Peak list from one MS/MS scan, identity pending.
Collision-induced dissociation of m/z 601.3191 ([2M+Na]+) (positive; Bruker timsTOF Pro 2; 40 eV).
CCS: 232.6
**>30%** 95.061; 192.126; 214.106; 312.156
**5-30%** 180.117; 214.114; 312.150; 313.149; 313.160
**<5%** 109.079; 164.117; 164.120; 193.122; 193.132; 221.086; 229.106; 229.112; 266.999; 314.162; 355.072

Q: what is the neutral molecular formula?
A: C13H19N7O
Q: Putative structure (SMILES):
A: CCc1nc(C2CCCN2Cc2nnnn2C2CC2)no1
